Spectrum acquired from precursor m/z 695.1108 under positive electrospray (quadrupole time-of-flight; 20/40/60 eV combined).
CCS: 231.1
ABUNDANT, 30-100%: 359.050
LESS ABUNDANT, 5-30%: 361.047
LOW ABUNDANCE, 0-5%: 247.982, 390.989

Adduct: [2M+Na]+
Neutral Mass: 336.0602
Formula: C15H16N2O3S2
Precursor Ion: C30H32N4NaO6S4+
